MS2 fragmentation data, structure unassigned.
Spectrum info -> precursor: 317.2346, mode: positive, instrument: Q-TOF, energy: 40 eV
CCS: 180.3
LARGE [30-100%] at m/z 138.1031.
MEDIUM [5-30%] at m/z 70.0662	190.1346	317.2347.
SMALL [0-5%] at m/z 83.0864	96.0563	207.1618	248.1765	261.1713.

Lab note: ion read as [M+H]+, so M = 317.2346 - 1.0073 = 316.2273 Da.
Candidate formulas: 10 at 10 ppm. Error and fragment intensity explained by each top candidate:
C15H29FN4O2 -0.4 ppm, 91%
C16H33N2O2P -2.0 ppm, 100%
C17H33ClN2O -2.6 ppm, 100%
C18H28N4O +3.2 ppm, 100%
C11H25FN10 +8.1 ppm, 96%
Tied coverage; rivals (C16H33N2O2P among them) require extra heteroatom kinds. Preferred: C18H28N4O, +3.2 ppm, RDBE 7.
Fragments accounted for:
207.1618 C11H19N4+, loss of C7H10O
190.1346 C11H16N3+, loss of C7H13NO
138.1031 C7H12N3+, loss of C11H17NO
96.0563 C4H6N3+, loss of C14H23NO
83.0864 C6H11+, loss of C12H18N4O
70.0662 C4H8N+, loss of C14H21N3O; pyrrolinium (proline/pyrrolidine immonium)
Substructures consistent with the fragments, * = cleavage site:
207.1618 *N1CCCC1c1nnc2n1CCCCC2
190.1346 *CCCC(*)c1nnc2n1CCCCC2
138.1031 *c1nnc2n1CCCCC2
83.0864 *C1CC(C)(C)C1
Thus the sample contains 1-(3,3-dimethylcyclobutanecarbonyl)-2-{5H,6H,7H,8H,9H-[1,2,4]triazolo[4,3-a]azepin-3-yl}pyrrolidine (C18H28N4O), drawn as CC1(C)CC(C(=O)N2CCCC2c2nnc3n2CCCCC3)C1.
